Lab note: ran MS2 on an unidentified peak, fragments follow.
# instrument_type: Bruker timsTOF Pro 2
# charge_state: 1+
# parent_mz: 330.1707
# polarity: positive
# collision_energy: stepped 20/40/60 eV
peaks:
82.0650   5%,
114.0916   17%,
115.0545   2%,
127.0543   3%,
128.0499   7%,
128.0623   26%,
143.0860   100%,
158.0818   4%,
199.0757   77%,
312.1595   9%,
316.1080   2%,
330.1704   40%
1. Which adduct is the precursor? [M+H]+
2. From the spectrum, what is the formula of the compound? C19H23NO4
3. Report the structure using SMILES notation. CCc1ccc(-c2ccc(C(=O)N3CC(OC)CC3CO)o2)cc1
